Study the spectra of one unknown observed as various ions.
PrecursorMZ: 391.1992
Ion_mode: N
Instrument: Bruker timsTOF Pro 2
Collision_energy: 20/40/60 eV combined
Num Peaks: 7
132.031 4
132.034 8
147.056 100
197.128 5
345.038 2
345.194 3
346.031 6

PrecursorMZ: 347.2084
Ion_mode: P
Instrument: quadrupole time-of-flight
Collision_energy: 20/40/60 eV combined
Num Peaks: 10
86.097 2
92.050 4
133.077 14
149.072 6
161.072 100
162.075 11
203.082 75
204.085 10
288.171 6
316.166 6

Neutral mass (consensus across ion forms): 346.2010 from 391.1992 as [M+HCOO]-; 346.2011 from 347.2084 as [M+H]+
Question: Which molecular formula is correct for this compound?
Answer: C18H26N4O3
Question: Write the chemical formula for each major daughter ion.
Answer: from the [M+H]+ precursor, 316.166 C17H22N3O3+, 288.171 C16H22N3O2+, 203.082 C11H11N2O2+, 161.072 C9H9N2O+, 133.077 C8H9N2+
Question: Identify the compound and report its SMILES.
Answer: n1(CCC(=O)NC(CC(C)C)C(=O)NC)c(=O)n(C)c2ccccc21
